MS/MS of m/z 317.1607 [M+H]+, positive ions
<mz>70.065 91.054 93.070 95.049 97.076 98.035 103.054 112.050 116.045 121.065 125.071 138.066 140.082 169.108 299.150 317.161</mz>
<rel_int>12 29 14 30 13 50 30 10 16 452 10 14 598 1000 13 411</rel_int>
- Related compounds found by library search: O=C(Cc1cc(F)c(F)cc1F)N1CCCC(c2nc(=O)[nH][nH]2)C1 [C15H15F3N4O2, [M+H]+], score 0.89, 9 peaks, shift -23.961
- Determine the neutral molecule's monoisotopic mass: 316.1535
- Formula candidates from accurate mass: C16H20N4O3 (-0.4 ppm), C15H28Cl2F2 (-0.6 ppm), C16H28O2S2 (+1.1 ppm), C13H24ClF3N2O (+1.6 ppm), C11H20F4N4O2 (+3.7 ppm); 19 CHNOPSFCl formulas within 5 ppm
- Determine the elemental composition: C16H20N4O3
- Which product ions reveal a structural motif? 91.054 = benzyl/tropylium
- Top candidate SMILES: c1(C)ccc(CC(=O)N2CCCC(c3n[nH]c(=O)[nH]3)C2)cc1O
- MS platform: Orbitrap ID-X
- Energy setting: NCE 20/30/60 merged
